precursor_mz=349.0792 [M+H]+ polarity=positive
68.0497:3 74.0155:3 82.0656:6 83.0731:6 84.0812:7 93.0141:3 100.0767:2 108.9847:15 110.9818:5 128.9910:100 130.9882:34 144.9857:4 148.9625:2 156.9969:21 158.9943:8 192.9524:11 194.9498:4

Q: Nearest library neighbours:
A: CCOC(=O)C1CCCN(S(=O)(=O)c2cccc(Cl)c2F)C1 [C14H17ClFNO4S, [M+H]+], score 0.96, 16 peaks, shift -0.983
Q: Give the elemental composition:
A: C14H18ClFN2O3S
Q: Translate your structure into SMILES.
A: CN(C)C(=O)C1CCCN(S(=O)(=O)c2cccc(Cl)c2F)C1
Q: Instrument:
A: Bruker timsTOF Pro 2
Q: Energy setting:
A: 60 eV
Q: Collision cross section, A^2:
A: 173.3
